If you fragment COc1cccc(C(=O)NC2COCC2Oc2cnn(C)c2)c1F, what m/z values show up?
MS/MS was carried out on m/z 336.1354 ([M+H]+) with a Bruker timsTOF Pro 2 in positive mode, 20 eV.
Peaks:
dominant [>30%]: 336.136 [C16H19FN3O4+]	167.082	153.035 [C8H6FO2+]
intermediate [5-30%]: 318.124 [C16H17FN3O3+]	170.062 [C8H9FNO2+]	149.072
minor [<5%]: 300.114 [C16H15FN3O2+]	222.093 [C12H13FNO2+]
